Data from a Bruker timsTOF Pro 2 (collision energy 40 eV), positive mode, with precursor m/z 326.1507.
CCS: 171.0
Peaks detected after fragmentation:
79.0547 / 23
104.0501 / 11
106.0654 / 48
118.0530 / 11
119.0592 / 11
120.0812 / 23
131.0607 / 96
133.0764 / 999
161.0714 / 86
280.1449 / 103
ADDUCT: [M+H]+
NEUTRAL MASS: 325.1426
PRECURSOR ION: C18H20N3O3+
FRAGMENTS: 280.1449 C17H18N3O+, 161.0714 C9H9N2O+, 133.0764 C8H9N2+, 131.0607 C8H7N2+, 106.0654 C7H8N+
FORMULA: C18H19N3O3
NAME: 2-[3-(5,6,7,8-tetrahydroquinazoline-6-amido)phenyl]propanoic acid
SMILES: CC(C(=O)O)c1cccc(NC(=O)C2CCc3ncncc3C2)c1
